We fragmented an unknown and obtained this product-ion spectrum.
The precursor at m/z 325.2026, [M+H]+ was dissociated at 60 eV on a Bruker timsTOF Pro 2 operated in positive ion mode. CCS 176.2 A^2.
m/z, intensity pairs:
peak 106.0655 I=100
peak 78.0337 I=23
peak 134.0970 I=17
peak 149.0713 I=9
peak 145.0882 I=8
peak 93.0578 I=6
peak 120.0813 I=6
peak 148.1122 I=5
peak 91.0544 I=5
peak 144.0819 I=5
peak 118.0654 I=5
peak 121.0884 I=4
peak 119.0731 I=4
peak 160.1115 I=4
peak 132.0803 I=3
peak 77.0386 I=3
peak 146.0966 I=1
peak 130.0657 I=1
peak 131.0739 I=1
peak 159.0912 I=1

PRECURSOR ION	C19H25N4O+
FRAGMENTS	134.0970 C9H12N+, 106.0655 C7H8N+, 78.0337 C5H4N+
DIAGNOSTIC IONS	91.0544 = benzyl/tropylium
FORMULA	C19H24N4O
RDBE	10
SMILES	CC1CN(C)c2ccccc2CN1C(=O)NCCc1ccccn1
